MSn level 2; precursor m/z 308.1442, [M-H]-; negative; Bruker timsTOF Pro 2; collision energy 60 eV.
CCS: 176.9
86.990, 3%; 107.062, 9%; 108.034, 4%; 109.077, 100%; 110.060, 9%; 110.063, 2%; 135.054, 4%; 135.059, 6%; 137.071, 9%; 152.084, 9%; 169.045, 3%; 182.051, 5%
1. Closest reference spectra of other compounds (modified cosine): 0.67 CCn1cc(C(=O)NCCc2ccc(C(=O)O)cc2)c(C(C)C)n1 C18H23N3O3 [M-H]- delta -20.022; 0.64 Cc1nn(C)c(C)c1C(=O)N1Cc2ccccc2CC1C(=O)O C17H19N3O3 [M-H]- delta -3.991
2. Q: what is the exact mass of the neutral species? 309.1511
3. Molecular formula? C15H23N3O2S
4. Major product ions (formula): 182.051 C8H10N2OS-, 137.071 C7H9N2O-, 110.060 C6H8NO-, 109.077 C6H9N2-, 107.062 C6H7N2-
5. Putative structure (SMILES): CCCc1cc(O)nc(SC(C)C(=O)NC2CCCC2)n1
